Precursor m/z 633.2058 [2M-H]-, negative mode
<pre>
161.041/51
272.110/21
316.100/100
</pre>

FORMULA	C17H16FNO4
FRAGMENTS	161.041 C10H6FO-
GROUPS	carboxylic acid; amide; benzene ring; piperidine; furan; aryl fluoride
SMILES	C(=O)(O)C1CCCN(C(=O)c2occc2-c2ccc(F)cc2)C1
NAME	1-[3-(4-fluorophenyl)furan-2-carbonyl]piperidine-3-carboxylic acid
INSTRUMENT	Bruker timsTOF Pro 2
COLLISION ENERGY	stepped 20/40/60 eV
CCS	238.0
